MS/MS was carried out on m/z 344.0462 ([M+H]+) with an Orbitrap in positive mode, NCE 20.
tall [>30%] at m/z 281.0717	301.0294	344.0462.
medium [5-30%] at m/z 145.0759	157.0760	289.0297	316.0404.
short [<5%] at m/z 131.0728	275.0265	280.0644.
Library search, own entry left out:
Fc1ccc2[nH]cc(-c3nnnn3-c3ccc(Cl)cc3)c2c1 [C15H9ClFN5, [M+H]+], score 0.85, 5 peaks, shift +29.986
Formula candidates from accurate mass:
C16H11Cl2N5 (-0.7 ppm), C7H13ClF3N3O7 (-1.4 ppm), C13H7FN7O2P (+1.9 ppm), C13H20Cl2FNS2 (-2.6 ppm), C16H7F2N3O4 (-4.5 ppm); 59 CHNOPSFCl formulas within 5 ppm
What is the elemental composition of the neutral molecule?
C16H11Cl2N5
What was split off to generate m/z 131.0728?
C7H3Cl2N4
Substructures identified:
benzene ring; indole; aryl chloride
Top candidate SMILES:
Cc1ccc2[nH]cc(-c3nnnn3-c3ccc(Cl)c(Cl)c3)c2c1
So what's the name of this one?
3-[1-(3,4-dichlorophenyl)-1H-tetraazol-5-yl]-5-methyl-1H-indole
